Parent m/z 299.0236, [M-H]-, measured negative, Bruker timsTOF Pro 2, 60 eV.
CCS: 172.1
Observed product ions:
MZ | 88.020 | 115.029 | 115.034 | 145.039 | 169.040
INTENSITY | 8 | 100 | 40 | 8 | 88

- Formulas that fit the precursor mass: C15H9ClN2O3 (+2.4 ppm), C12H13Cl2F3O (+4.4 ppm), C10H7ClF2N6O (-9.7 ppm); 72 CHNOPSFCl formulas within 10 ppm
- Write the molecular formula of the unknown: C15H9ClN2O3
- Determine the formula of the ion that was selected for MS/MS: C15H8ClN2O3-
- Main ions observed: 145.039 C8H5N2O-, 115.029 C7H3N2-
- Which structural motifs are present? carboxylic acid, benzene ring, aryl chloride
- Putative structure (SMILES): n1c(-c2ccc(Cl)cc2)noc1-c1ccccc1C(=O)O
- Identity: 2-[3-(4-chlorophenyl)-1,2,4-oxadiazol-5-yl]benzoic acid
